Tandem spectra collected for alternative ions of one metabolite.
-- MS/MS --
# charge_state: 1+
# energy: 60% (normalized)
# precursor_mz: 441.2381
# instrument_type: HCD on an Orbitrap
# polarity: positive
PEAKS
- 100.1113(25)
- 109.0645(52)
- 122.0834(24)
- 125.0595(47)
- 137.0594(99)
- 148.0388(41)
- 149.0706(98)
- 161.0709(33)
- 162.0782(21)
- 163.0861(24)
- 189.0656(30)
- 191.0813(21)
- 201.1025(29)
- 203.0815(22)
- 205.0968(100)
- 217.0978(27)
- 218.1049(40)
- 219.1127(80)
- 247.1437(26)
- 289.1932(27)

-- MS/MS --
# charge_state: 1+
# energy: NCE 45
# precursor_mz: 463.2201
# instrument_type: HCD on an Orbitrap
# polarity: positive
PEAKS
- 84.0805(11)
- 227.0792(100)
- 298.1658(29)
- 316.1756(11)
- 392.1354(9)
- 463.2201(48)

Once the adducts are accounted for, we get 440.2308 from 441.2381 as [M+H]+, 440.2309 from 463.2201 as [M+Na]+.
{"formula": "C25H32N2O5", "fragments": "from the [M+H]+ precursor, 219.1127 C12H15N2O2+; 205.0968 C11H13N2O2+; 137.0594 C8H9O2+; 125.0595 C7H9O2+; 109.0645 C7H9O+", "smiles": "COc1cccc(OCC(=O)Nc2ccc3c(c2)N(CCC(C)C)C(=O)C(C)(C)CO3)c1"}
